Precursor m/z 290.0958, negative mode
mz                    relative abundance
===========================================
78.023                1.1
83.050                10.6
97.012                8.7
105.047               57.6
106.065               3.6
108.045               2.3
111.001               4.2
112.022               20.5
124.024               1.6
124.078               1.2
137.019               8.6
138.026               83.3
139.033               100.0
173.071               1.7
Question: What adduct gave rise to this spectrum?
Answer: [M-H]-
Question: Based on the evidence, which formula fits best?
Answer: C14H17N3O2S
Question: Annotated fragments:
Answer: 139.033 C6H7N2S-, 138.026 C6H6N2S-, 137.019 C6H5N2S-, 112.022 C5H6NS-, 111.001 C4H3N2S-, 106.065 C7H8N-, 105.047 C6H5N2-
Question: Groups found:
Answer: amide; thiazole
Question: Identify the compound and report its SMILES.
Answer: Cc1noc(C)c1CCC(=O)Nc1nc2c(s1)CCC2
Question: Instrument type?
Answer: Bruker timsTOF Pro 2
Question: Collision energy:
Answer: 40 eV
Question: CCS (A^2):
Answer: 173.2
